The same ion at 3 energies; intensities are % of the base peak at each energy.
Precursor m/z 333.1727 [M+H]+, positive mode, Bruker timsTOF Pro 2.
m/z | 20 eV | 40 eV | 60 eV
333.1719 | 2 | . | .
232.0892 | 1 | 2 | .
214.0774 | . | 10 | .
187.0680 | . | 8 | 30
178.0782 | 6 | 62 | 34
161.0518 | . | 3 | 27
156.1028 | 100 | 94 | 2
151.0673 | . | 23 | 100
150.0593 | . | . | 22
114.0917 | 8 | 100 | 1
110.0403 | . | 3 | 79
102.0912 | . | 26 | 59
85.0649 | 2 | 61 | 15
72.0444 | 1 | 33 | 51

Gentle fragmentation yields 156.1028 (C8H14NO2+) as the main ion, while stronger fragmentation makes 151.0673 (C8H8FN2+) the main ion.
Neutral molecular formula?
C17H21FN4O2
Enter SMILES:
CC(C)(C)C(=O)NCCC(=O)Nc1cc(F)ccc1-n1cccn1
Name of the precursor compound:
N-(2-{[5-fluoro-2-(1H-pyrazol-1-yl)phenyl]carbamoyl}ethyl)-2,2-dimethylpropanamide
